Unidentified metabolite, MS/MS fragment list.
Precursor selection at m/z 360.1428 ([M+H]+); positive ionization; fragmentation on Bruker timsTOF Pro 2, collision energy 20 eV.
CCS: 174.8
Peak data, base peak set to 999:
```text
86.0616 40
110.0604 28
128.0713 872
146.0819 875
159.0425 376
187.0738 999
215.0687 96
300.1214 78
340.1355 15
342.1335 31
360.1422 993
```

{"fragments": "187.0738 C10H10F3+, 146.0819 C6H12NO3+, 128.0713 C6H10NO2+", "formula": "C17H20F3NO4", "rdbe": "7", "smiles": "CC(Cc1cccc(C(F)(F)F)c1)C(=O)N1CCOC(CC(=O)O)C1", "name": "2-(4-{2-methyl-3-[3-(trifluoromethyl)phenyl]propanoyl}morpholin-2-yl)acetic acid"}
